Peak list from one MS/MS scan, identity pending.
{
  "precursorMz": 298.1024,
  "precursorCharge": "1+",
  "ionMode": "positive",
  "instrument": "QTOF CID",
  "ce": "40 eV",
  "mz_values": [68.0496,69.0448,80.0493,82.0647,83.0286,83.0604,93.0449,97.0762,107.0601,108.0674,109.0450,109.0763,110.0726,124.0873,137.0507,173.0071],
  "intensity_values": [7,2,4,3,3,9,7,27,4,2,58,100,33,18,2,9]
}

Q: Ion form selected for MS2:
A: [M+H]+
Q: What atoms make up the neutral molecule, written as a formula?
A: C13H16FN3O2S
Q: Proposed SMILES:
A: Fc1ccc(S(=O)(=O)NCc2cn(C)nc2C)c(C)c1
